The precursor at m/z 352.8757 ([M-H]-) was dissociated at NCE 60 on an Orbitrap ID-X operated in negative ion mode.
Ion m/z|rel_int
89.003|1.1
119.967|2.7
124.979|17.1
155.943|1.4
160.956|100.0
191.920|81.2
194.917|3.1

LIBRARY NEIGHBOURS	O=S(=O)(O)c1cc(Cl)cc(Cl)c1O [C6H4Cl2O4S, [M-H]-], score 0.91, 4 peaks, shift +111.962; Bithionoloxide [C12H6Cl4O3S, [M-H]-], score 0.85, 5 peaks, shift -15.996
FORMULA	C12H6Cl4O2S
CLASS	Thioethers / Aryl thioethers
SMILES	c1c(Cl)cc(Sc2cc(Cl)cc(Cl)c2O)c(O)c1Cl
NAME	bithionol
